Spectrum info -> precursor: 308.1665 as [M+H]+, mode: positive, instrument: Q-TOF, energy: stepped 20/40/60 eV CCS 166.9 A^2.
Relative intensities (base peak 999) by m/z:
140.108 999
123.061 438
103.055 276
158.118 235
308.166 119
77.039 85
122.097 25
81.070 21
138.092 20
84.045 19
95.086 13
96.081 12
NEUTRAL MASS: 307.1584
PRECURSOR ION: C17H23FNO3+
FRAGMENTS: 140.108 C8H14NO+; 123.061 C8H8F+; 103.055 C8H7+
DIAGNOSTIC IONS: 77.039 = phenyl
FORMULA: C17H22FNO3
RDBE: 7
GROUPS: carboxylic acid; amide; benzene ring; piperidine; aryl fluoride
SMILES: CC(C(=O)N1CCCCC1CCC(=O)O)c1ccccc1F
